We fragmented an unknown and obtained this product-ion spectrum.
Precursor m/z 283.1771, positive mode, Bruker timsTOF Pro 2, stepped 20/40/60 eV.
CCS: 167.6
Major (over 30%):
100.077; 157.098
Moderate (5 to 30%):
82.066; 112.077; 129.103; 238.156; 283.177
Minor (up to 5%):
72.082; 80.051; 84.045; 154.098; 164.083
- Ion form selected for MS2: [M+H]+
- Label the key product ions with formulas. 238.156 C12H20N3O2+, 157.098 C7H13N2O2+, 129.103 C6H13N2O+, 112.077 C6H10NO+, 100.077 C5H10NO+
- Assign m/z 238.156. C12H20N3O2+
- What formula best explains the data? C13H22N4O3
- Elucidated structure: CC1OCCN(Cc2noc(C(C)(C)C)n2)C1C(N)=O
- Any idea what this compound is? (2R,3S)-4-[(5-tert-butyl-1,2,4-oxadiazol-3-yl)methyl]-2-methylmorpholine-3-carboxamide
